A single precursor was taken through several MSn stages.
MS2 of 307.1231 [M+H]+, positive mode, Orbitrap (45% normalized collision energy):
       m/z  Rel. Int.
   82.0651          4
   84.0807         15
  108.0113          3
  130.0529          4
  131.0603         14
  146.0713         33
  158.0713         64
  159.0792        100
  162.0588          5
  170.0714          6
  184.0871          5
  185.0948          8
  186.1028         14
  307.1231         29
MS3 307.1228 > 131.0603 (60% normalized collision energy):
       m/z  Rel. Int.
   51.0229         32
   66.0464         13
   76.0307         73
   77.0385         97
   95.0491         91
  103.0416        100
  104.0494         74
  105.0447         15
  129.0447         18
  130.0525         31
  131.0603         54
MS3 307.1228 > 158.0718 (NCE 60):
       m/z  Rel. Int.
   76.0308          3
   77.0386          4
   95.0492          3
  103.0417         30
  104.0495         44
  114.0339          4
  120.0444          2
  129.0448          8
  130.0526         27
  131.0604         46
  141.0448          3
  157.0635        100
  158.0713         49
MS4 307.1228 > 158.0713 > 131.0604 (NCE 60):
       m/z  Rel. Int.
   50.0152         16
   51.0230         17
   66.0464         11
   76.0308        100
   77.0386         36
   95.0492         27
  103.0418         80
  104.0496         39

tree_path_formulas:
C14H19N4O2S+ -(C6H12N2O2S)-> C8H7N2+
C14H19N4O2S+ -(C5H11NO2S)-> C9H8N3+ -(CHN)-> C8H7N2+
formula	C14H18N4O2S
smiles	CS(=O)(=O)N1CCC(CNc2ncnc3ccccc23)C1
